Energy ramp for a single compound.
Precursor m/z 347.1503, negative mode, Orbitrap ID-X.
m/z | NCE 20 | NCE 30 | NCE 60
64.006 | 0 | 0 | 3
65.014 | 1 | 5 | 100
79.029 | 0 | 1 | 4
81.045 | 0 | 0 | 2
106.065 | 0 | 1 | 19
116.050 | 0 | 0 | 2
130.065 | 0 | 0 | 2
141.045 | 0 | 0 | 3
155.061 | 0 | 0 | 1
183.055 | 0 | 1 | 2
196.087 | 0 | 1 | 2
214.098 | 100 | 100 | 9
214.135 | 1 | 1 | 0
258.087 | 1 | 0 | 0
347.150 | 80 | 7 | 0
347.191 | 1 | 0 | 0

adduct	[M-H]-
fragments	214.098 C12H12N3O-; 106.065 C7H8N-
formula	C20H20N4O2
smiles	Cc1ccccc1NC(=O)c1cc(C(=O)Nc2ccccc2C)n(C)n1
